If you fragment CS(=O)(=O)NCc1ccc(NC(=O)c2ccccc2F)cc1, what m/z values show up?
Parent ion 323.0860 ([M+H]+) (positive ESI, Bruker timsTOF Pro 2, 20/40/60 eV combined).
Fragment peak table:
mass: [75.024, 95.030, 107.050, 108.012, 123.025, 216.083, 228.083]
ab: [3, 18, 5, 3, 100, 62, 29]
assignment: [null, "C6H4F+", null, "C2H6NO2S+", "C7H4FO+", null, "C14H11FNO+"]
Ion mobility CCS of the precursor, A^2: 174.2
